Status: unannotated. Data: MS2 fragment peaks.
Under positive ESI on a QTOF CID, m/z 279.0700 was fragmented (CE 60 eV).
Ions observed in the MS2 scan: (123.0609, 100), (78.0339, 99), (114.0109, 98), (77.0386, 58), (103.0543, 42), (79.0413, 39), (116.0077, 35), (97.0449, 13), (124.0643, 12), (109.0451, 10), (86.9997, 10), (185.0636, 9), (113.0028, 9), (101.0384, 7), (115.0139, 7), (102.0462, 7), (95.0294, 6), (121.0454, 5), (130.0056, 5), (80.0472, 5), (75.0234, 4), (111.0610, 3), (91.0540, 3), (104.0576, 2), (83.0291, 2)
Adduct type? [M+H]+
Formula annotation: C14H12ClFN2O
Record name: 3-chloro-N-[(4-fluoro-3-methylphenyl)methyl]pyridine-4-carboxamide
In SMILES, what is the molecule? C(=O)(NCc1ccc(F)c(C)c1)c1ccncc1Cl
